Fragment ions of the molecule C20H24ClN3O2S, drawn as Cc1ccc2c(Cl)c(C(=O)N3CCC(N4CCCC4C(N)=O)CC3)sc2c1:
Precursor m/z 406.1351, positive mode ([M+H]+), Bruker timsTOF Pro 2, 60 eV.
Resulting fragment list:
110.0972 : 11
137.0159 : 3
146.0191 : 4
180.9882 : 41
208.9834 : 100
